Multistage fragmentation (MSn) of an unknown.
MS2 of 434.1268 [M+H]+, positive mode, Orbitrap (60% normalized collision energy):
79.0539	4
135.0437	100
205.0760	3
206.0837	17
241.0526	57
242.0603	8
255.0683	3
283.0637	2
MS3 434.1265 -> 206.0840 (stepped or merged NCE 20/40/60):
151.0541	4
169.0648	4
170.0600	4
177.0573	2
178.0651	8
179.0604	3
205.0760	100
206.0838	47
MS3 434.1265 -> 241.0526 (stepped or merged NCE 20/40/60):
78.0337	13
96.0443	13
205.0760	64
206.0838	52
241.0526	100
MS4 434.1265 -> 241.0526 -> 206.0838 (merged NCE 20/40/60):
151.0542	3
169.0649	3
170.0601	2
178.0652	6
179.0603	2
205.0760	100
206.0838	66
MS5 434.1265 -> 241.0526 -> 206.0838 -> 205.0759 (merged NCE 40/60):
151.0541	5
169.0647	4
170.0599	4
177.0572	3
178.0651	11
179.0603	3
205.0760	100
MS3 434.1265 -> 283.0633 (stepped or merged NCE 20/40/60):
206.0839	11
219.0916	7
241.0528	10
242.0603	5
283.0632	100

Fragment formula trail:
C24H21ClN3O3+ -(C10H11ClNO3)-> C14H10N2+
C24H21ClN3O3+ -(C10H11NO3)-> C14H10ClN2+ -(Cl)-> C14H10N2+ -(H)-> C14H9N2+
C24H21ClN3O3+ -(C8H9NO2)-> C16H12ClN2O+
formula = C24H20ClN3O3
smiles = O=C(CCc1c(-c2ccc(Cl)cc2)nc2ccccn12)NCc1ccc2c(c1)OCO2
name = N-[(2H-1,3-BENZODIOXOL-5-YL)METHYL]-3-[2-(4-CHLOROPHENYL)IMIDAZO[1,2-A]PYRIDIN-3-YL]PROPANAMIDE
